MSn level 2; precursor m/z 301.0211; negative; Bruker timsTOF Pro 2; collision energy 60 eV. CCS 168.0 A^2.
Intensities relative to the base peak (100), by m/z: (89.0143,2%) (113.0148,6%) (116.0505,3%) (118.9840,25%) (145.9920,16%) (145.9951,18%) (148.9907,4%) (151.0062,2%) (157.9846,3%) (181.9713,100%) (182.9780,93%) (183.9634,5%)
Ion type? [M-H]-
What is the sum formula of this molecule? C15H11ClN2OS
Give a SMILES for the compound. Cc1ccccc1C(=O)Nc1nc2ccc(Cl)cc2s1
